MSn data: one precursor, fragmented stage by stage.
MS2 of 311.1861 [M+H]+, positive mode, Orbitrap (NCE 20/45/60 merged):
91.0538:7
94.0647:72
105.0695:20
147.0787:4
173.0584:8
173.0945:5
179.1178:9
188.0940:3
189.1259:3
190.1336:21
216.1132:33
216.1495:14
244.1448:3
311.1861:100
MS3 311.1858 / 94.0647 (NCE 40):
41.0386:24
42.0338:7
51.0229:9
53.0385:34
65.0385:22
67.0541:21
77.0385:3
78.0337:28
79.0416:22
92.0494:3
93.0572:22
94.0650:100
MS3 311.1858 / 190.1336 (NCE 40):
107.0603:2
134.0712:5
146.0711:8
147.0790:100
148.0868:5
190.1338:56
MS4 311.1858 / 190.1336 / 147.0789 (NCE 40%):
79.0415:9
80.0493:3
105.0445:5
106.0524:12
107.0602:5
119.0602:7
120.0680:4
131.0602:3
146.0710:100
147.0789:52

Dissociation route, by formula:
C18H23N4O+, minus C12H15N3O gives C6H8N+
C18H23N4O+, minus C7H7NO gives C11H16N3+, minus C3H7 gives C8H9N3+
1. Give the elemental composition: C18H22N4O
2. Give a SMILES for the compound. C(c1nc2ccc(NC(=O)C(C)n3cccc3)cc2[nH]1)C(C)C
